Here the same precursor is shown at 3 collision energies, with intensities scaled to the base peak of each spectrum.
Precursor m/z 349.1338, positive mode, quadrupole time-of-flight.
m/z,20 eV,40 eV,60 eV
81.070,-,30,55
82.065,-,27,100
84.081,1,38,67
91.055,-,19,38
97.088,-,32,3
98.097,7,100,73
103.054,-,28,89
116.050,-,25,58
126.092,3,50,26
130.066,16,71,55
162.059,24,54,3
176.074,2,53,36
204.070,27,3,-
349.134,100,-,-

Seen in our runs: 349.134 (C16H21N4O3S+) tops the low-energy scan, 82.065 (C5H8N+) tops the high-energy scan.
Which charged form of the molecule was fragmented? [M+H]+. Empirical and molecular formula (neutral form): C16H20N4O3S. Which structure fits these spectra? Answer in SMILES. CC1(C)CN(C(=O)Cn2cc(-c3ccccc3)nn2)CCS1(=O)=O.
